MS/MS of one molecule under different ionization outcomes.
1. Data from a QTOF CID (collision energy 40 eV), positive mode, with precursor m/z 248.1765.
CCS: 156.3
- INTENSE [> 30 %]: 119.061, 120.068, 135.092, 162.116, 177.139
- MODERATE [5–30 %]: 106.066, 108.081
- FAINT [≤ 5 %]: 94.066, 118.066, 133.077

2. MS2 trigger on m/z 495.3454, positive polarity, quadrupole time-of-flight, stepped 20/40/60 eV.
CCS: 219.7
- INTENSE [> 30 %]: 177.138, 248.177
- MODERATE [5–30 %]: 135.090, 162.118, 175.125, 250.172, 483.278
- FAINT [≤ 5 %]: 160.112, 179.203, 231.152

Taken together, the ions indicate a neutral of 247.1692 from 248.1765 as [M+H]+, 247.1691 from 495.3454 as [2M+H]+.
State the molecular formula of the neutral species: C14H21N3O. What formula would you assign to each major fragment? from the [2M+H]+ precursor, 248.177 C14H22N3O+; 177.138 C11H17N2+; 135.090 C8H11N2+. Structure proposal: CC1CN(C)c2ccccc2N(C(=O)C(C)N)C1.
